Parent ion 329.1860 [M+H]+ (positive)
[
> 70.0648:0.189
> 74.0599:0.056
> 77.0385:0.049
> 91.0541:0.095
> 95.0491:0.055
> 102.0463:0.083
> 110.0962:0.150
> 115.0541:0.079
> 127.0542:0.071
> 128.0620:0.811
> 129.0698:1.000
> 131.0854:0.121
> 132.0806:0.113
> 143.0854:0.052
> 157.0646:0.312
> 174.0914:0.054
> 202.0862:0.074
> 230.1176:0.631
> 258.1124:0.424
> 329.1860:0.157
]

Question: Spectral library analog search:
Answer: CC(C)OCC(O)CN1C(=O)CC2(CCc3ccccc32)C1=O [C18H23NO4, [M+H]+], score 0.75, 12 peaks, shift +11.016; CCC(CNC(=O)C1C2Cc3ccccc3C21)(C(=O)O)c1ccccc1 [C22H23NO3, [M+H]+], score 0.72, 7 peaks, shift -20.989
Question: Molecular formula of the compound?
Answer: C19H24N2O3
Question: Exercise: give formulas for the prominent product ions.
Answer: 258.1124 C15H16NO3+; 230.1176 C14H16NO2+; 157.0646 C11H9O+; 129.0698 C10H9+; 128.0620 C10H8+
Question: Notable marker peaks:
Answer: 91.0541 = benzyl/tropylium; 70.0648 = pyrrolinium (proline/pyrrolidine immonium)
Question: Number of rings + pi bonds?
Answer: 9
Question: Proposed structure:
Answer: C1(=O)CC2(CCc3ccccc32)C(=O)N1CC(O)CN(C)C1CC1
Question: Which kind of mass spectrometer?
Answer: Orbitrap ID-X, MSn scans merged into one pseudo-MS2
Question: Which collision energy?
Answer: NCE 20/30/40/60 merged
